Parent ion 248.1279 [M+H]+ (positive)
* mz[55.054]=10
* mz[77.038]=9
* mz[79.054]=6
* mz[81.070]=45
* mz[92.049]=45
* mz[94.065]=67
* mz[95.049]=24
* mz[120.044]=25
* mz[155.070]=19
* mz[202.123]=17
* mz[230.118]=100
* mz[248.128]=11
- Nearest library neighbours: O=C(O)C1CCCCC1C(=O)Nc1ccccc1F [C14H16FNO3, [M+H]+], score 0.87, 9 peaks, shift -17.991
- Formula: C14H17NO3
- What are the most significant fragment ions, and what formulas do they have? 230.118 C14H16NO2+; 202.123 C13H16NO+; 155.070 C8H11O3+; 120.044 C7H6NO+; 95.049 C6H7O+; 94.065 C6H8N+; 92.049 C6H6N+; 81.070 C6H9+
- Identify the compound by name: 2-(phenylcarbamoyl)cyclohexane-1-carboxylic Acid
- Annotation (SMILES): O=C(O)C1CCCCC1C(=O)Nc1ccccc1
- Which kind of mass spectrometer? Orbitrap ID-X
- Collision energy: stepped or merged NCE 15/20/60
